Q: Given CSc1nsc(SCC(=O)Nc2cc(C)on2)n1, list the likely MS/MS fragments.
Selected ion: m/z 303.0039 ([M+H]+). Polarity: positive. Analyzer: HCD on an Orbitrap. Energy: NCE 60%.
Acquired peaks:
103.962 (100), 99.055 (8, C4H7N2O+), 44.979 (6, CHS+), 176.961 (5, C4H5N2S3+), 74.006 (5, C2H4NS+), 43.018 (3, C2H3O+), 54.034 (3, C3H4N+), 84.044 (2, C4H6NO+)
